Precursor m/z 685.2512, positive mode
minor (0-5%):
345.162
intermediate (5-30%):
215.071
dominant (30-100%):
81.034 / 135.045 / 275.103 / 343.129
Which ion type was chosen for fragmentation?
[2M+H]+
Formula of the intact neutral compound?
C18H18N2O5
Give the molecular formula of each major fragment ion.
343.129 C18H19N2O5+, 275.103 C14H15N2O4+, 215.071 C13H11O3+, 135.045 C8H7O2+, 81.034 C5H5O+
Candidate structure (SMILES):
O=C(NCc1ccc2c(c1)OCO2)C1CC(=O)N(Cc2ccco2)C1
Which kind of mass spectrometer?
Bruker timsTOF Pro 2
Collision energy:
stepped 20/40/60 eV
CCS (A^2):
249.1
